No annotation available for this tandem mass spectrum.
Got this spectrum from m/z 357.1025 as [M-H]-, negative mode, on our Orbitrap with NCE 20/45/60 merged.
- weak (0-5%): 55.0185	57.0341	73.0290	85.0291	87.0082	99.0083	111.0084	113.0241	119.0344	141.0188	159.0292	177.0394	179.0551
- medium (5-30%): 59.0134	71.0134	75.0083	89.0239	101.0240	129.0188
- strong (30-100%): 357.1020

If [M-H]- is correct, the neutral compound is 357.1025 + 1.0073 = 358.1098 Da.
We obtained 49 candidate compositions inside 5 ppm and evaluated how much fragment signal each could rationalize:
C13H23FO8S 0.0 ppm, 100%
C16H22O7S +3.2 ppm, 100%
C12H22O12 -3.8 ppm, 97%
Parsimony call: C12H22O12 (-3.8 ppm, RDBE 2) beats C16H22O7S, which covers the fragments equally but needs more heteroatom kinds.
Taking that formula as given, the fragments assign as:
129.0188 C5H5O4-, loss of C7H16O8
101.0240 C4H5O3-, loss of C8H16O9
89.0239 C3H5O3-, loss of C9H16O9
85.0291 C4H5O2-, loss of C8H16O10
75.0083 C2H3O3-, loss of C10H18O9
71.0134 C3H3O2-, loss of C9H18O10
59.0134 C2H3O2-, loss of C10H18O10; acetate or sugar cross-ring ion
Fragment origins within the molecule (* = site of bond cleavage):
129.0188 *C1OC(*)C(O)C(O)C1O
75.0083 *C(O)C(=O)O
59.0134 *C(O)CO
The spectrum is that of Lactobionic acid, C12H22O12, SMILES O=C(O)C(O)C(O)C(OC1OC(CO)C(O)C(O)C1O)C(O)CO.
Identify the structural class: Fatty acyl glycosides
